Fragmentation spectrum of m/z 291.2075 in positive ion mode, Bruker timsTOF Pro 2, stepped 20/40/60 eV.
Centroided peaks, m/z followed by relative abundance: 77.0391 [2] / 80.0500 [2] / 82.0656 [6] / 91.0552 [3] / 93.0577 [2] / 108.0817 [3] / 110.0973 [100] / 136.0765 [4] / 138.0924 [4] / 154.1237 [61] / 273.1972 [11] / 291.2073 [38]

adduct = [M+H]+
formula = C17H26N2O2
name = N-(5-ethyl-2-hydroxyphenyl)-3-(piperidin-3-yl)butanamide
smiles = CCc1ccc(O)c(NC(=O)CC(C)C2CCCNC2)c1
